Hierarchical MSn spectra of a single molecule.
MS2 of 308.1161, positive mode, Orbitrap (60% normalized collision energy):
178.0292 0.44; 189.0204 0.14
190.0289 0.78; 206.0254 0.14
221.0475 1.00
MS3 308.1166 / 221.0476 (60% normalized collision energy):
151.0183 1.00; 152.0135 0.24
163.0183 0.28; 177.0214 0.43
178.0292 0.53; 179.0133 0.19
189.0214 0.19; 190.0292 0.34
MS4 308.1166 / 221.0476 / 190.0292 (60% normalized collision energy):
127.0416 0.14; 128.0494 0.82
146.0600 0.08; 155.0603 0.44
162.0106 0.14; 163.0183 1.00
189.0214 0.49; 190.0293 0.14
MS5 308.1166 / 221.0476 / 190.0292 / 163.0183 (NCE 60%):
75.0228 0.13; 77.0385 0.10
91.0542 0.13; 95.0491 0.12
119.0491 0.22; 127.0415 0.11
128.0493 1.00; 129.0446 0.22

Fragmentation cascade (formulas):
C15H19ClN3O2+, minus C4H9NO gives C11H10ClN2O+, minus CH3O gives C10H7ClN2+, minus CHN gives C9H6ClN+
How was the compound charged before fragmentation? [M+H]+. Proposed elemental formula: C15H18ClN3O2. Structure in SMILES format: COc1ccc2ncc(Cl)c(NCC(C)(C)C(N)=O)c2c1.
